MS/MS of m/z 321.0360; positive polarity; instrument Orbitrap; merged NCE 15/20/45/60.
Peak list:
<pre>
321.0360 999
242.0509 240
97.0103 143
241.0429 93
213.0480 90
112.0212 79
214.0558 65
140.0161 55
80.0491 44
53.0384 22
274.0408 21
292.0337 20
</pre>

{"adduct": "[M+H]+", "neutral_mass": "320.0289", "fragments": "242.0509 C13H10N2OS+, 241.0429 C13H9N2OS+, 213.0480 C12H9N2S+, 112.0212 C5H6NS+, 97.0103 C5H5S+", "formula": "C14H12N2O3S2", "rdbe": "10", "smiles": "CS(=O)(=O)c1ccc(Nc2nc(-c3ccoc3)cs2)cc1"}
